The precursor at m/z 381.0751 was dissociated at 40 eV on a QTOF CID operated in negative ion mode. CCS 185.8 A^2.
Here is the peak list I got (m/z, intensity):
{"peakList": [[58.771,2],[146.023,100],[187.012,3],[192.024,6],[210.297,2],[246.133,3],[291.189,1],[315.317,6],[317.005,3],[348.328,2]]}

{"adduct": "[M+HCOO]-", "candidate_formulas": "C15H16N2O5S (-3.3 ppm), C13H15F3N2O3S (+4.0 ppm), C14H22FO2PS2 (-4.1 ppm), C20H13FO4 (-8.6 ppm), C10H17ClF4N4S (-8.8 ppm); 104 CHNOPSFCl formulas within 10 ppm", "formula": "C13H15F3N2O3S", "smiles": "CC1CN(C(=O)c2ccncc2C(F)(F)F)CCS(=O)(=O)C1"}
